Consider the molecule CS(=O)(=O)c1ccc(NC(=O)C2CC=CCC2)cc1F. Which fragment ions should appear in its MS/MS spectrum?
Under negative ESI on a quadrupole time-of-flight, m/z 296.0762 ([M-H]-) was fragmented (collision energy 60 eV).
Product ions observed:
78.9869=3 (CH3O2S-) | 88.0201=25 | 89.0276=20 (C6H3N-) | 109.0344=64 | 116.0145=100 (C7H2NO-) | 136.0210=48 (C7H3FNO-) | 163.0442=15 | 172.9964=2 (C6H4FNO2S-)
